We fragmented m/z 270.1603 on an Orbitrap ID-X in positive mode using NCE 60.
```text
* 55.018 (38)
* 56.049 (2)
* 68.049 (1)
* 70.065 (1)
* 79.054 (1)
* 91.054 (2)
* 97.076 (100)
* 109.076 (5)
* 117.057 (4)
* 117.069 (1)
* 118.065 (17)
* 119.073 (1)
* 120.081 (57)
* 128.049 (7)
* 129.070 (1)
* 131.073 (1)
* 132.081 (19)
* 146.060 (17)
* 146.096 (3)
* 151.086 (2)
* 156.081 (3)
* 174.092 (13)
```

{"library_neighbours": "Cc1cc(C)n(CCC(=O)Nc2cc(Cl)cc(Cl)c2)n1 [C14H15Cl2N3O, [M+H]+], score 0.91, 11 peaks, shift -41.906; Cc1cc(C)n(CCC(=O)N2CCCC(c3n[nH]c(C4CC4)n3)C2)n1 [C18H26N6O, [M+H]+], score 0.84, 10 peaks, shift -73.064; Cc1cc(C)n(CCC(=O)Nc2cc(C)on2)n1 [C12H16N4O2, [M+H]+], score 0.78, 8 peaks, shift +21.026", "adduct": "[M+H]+", "formula": "C16H19N3O", "smiles": "Cc1cc(C)n(CCC(=O)N2CCc3ccccc32)n1"}
